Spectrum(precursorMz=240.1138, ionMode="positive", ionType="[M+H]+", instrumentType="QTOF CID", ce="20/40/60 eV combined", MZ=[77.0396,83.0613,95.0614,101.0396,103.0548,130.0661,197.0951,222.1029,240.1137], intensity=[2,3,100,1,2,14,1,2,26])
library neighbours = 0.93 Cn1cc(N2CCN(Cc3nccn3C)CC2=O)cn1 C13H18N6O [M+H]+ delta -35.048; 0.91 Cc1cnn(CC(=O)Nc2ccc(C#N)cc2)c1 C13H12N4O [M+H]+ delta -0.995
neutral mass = 239.1059
candidate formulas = C14H13N3O (+2.8 ppm), C6H17N5O3S (+5.5 ppm), C9H13F4N3 (+8.2 ppm); 11 CHNOPSFCl formulas within 10 ppm
formula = C14H13N3O
fragments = 130.0661 C9H8N+, 95.0614 C5H7N2+, 83.0613 C4H7N2+
smiles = C#Cc1cccc(NC(=O)Cn2cc(C)cn2)c1
